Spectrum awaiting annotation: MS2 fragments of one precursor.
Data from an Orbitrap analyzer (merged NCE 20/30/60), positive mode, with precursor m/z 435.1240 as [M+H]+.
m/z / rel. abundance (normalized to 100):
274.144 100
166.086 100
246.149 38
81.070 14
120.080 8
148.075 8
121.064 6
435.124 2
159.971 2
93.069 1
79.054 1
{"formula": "C22H24Cl2N2O3", "smiles": "O=C(Nc1ccc(Cl)c(Cl)c1)C1CCC(N2C(=O)C3C4CCC(C4)C3C2=O)CC1"}
